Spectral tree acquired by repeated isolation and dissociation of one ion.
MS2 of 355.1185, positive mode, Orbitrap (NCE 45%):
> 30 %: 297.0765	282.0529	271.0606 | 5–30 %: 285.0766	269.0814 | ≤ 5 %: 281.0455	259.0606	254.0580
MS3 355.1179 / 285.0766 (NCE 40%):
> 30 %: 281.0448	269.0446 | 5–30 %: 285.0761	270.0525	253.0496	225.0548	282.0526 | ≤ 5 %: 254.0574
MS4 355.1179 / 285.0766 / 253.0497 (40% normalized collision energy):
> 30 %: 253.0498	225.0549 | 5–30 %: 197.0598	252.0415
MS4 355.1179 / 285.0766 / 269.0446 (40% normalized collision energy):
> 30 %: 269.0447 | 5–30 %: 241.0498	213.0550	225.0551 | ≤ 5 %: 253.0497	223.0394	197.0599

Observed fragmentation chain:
C20H19O6+, minus C4H6O gives C16H13O5+, minus CH4O gives C15H9O4+
C20H19O6+, minus C4H6O gives C16H13O5+, minus CH4 gives C15H9O5+
Adduct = [M+H]+
Formula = C20H18O6
Class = Benzopyrans / 1-benzopyrans
Name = Chaetoxanthone B
Smiles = COc1cccc2oc3cc4c(c(O)c3c(=O)c12)C1CCCC(C)(O4)O1
